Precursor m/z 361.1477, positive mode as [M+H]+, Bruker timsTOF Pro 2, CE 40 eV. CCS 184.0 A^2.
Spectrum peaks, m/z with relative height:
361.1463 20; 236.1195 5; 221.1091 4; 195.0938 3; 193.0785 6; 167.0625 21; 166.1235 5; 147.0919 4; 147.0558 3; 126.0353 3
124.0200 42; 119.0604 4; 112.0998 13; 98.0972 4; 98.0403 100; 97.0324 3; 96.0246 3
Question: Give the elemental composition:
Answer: C18H18F2N4O2
Question: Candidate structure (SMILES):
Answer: CC1C(C)N(C(=O)c2ccncc2F)CCN1C(=O)c1ccncc1F
